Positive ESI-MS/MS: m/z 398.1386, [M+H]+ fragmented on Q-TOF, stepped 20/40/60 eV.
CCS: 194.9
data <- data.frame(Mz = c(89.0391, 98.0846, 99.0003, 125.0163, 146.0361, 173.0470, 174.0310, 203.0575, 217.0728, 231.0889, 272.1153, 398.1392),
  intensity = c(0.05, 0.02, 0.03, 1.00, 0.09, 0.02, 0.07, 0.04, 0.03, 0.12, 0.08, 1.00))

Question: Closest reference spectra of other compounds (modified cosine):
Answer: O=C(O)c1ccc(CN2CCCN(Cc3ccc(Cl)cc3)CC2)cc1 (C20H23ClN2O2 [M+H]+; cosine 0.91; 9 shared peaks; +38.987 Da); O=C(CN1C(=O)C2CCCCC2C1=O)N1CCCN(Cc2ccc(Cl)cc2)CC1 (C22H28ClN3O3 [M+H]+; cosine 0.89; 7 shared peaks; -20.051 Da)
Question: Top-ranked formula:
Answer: C20H20ClN5O2
Question: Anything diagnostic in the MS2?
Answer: 125.0163 = chlorobenzyl
Question: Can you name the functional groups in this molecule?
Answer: amide, tertiary amine, benzene ring, pyridine, pyrimidine, aryl chloride
Question: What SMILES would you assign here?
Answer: O=c1[nH]cnc2cnc(C(=O)N3CCCN(Cc4ccc(Cl)cc4)CC3)cc12
Question: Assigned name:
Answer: 6-{4-[(4-chlorophenyl)methyl]-1,4-diazepane-1-carbonyl}-3H,4H-pyrido[3,4-d]pyrimidin-4-one
